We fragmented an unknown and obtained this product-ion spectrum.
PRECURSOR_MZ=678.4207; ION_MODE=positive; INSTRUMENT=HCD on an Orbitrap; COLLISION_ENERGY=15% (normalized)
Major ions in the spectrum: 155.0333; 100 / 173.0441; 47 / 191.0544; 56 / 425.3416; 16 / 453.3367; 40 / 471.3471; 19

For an [M+NH4]+ ion, the uncharged species has mass 678.4207 - 18.0338 = 660.3869 Da.
How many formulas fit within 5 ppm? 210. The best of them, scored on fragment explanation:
C35H58F2O7S -0.4 ppm, 100%
C31H49FN10O5 -0.4 ppm, 100%
C37H56O10 -0.7 ppm, 100%
C33H52F4N4O5 -0.8 ppm, 100%
Equal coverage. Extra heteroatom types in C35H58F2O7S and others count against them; C37H56O10 stands (-0.7 ppm, RDBE 10).
Annotated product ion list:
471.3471 C30H47O4+, loss of C7H13NO6
453.3367 C30H45O3+, loss of C7H15NO7
425.3416 C29H45O2+, loss of C8H15NO8
191.0544 C7H11O6+, loss of C30H49NO4
173.0441 C7H9O5+, loss of C30H51NO5
155.0333 C7H7O4+, loss of C30H53NO6
Pathway, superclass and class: Terpenoids / Triterpenoids
Final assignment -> gypsogenin-3-O-glucuronide, C37H56O10, COC(=O)C1OC(OC2CCC3(C)C(CCC4(C)C3CC=C3C5CC(C)(C)CCC5(C(=O)O)CCC34C)C2(C)C=O)C(O)C(O)C1O
